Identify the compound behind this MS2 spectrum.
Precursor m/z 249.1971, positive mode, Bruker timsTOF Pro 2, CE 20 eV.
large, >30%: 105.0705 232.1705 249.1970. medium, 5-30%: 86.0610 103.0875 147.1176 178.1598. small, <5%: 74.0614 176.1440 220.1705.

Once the [M+H]+ adduct is accounted for, M = 249.1971 - 1.0073 = 248.1898 Da.
Mass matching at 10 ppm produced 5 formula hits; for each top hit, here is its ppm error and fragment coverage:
C12H25FN2O2 -0.7 ppm, 0%
C13H29O2P -2.8 ppm, 0%
C14H29ClO -3.5 ppm, 0%
C15H24N2O +3.9 ppm, 89%
Annotation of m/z 232.1705 as C15H22NO+ requires C15H24N2O; C13H29O2P cannot supply it.
The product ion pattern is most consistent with C15H24N2O (mass error +3.9 ppm, RDBE 5).
Taking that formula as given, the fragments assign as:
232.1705 C15H22NO+, loss of ammonia (H3N)
220.1705 C14H22NO+, loss of CH3N
178.1598 C12H20N+, loss of C3H5NO
147.1176 C11H15+, loss of C4H10N2O
105.0705 C8H9+, loss of C7H16N2O
103.0875 C4H11N2O+, loss of C11H14
86.0610 C4H8NO+, loss of C11H17N
Identity: 3-amino-N-methyl-N-[1-(4-methylphenyl)butan-2-yl]propanamide, C15H24N2O, structure CCC(Cc1ccc(C)cc1)N(C)C(=O)CCN.
